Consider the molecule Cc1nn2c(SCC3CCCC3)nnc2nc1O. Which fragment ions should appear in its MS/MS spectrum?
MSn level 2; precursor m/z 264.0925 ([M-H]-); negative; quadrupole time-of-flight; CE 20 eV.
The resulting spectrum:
30-100%: 223.066 [C9H11N4OS-] 181.007 [C5H3N5OS-] 264.093 [C11H14N5OS-]
5-30%: 139.980
Collision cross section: 164.9
